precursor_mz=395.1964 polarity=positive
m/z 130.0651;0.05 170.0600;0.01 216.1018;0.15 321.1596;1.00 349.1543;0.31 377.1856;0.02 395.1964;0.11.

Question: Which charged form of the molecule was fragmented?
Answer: [M+H]+
Question: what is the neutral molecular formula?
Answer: C23H26N2O4
Question: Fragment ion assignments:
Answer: 349.1543 C21H21N2O3+; 321.1596 C20H21N2O2+; 216.1018 C13H14NO2+
Question: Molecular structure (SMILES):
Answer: CCOC(=O)C(Cc1c[nH]c2ccccc12)NC(=O)COc1ccc(CC)cc1
Question: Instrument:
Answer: Orbitrap ID-X
Question: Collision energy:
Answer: NCE 15%
